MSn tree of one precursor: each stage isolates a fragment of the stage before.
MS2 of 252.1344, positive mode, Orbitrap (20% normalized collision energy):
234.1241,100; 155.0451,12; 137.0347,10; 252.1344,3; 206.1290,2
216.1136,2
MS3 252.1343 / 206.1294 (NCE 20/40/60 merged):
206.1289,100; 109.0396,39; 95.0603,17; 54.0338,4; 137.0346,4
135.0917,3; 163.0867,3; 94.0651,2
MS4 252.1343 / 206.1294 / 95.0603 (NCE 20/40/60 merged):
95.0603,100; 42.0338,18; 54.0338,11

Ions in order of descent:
C12H18N3O3+, minus CH2O2 gives C11H16N3O+, minus C6H9NO gives C5H7N2+
- PRECURSOR_TYPE: [M+H]+
- Which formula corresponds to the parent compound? C12H17N3O3
- What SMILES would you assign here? CC1CCN(C(=O)c2c(C(=O)O)cnn2C)CC1
